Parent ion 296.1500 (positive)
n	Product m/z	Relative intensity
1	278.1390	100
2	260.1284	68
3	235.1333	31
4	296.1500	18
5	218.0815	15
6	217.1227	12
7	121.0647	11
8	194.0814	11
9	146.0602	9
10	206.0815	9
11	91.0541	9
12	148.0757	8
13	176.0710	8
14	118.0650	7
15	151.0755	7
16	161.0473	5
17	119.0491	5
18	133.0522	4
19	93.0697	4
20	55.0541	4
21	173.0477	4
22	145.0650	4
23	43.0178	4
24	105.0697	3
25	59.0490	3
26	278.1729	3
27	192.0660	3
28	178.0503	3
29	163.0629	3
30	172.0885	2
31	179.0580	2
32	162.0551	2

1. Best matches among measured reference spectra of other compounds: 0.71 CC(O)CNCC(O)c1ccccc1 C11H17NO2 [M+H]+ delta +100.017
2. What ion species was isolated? [M+H]+
3. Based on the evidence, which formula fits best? C15H21NO5
4. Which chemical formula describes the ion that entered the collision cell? C15H22NO5+
5. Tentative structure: CC(C)(O)C(O)COc1cc2c(c(OC)c1C)CNC2=O
6. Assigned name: Arcopiniol C
7. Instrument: Orbitrap ID-X
8. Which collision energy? merged NCE 15/20/60
